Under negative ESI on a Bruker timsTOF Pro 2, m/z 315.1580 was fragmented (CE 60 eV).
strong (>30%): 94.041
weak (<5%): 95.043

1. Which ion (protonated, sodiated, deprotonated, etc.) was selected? [M-H]-
2. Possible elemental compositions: C15H20N6O2 (+1.6 ppm), C14H24F4O3 (-2.8 ppm), C13H19F3N6 (+9.3 ppm); 32 CHNOPSFCl formulas within 10 ppm
3. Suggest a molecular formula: C15H20N6O2
4. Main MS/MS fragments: 94.041 C4H4N3-
5. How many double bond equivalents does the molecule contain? 9
6. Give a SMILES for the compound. CC(C)n1cc(C2OCCC2NC(=O)Nc2ccnnc2)cn1
